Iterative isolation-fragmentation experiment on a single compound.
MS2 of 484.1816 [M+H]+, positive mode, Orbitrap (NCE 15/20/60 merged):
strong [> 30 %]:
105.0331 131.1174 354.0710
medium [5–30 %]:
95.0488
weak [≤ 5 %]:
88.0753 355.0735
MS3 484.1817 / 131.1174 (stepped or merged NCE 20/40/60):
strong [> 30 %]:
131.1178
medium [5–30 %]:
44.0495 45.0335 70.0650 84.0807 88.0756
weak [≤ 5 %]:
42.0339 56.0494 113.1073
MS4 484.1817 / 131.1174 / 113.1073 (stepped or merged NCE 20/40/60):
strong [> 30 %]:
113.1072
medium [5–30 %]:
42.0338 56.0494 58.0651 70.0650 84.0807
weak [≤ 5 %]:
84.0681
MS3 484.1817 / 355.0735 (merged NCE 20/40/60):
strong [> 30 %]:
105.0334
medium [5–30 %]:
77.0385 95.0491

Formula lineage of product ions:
C26H31ClN3O2S+, minus C20H16ClNOS gives C6H15N2O+, minus H2O gives C6H13N2+
Predicted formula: C26H30ClN3O2S
Give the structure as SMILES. CCc1cc(C(c2ccc(Cl)cc2)N2CCN(CCO)CC2)c(NC(=O)c2ccccc2)s1
